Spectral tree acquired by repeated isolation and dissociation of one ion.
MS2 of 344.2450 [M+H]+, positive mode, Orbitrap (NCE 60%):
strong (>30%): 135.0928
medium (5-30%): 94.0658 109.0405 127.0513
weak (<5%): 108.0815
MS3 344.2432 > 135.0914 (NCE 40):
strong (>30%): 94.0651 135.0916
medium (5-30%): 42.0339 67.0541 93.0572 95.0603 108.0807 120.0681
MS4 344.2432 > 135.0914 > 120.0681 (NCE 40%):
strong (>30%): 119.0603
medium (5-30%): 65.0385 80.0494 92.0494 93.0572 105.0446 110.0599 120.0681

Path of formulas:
C19H30N5O+ -(C11H19N3O)-> C8H11N2+ -(CH3)-> C7H8N2+
FORMULA	C19H29N5O
SMILES	CCC(CC)n1nc(C)cc1C(=O)N(C)C1CCCc2c1cnn2C
